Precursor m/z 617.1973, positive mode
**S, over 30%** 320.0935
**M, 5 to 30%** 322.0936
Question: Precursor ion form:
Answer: [2M+Na]+
Question: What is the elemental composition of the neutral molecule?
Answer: C14H19NO4S
Question: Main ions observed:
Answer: 320.0935 C14H19NNaO4S+
Question: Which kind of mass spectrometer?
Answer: Bruker timsTOF Pro 2
Question: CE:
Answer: 20 eV
Question: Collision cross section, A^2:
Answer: 238.6
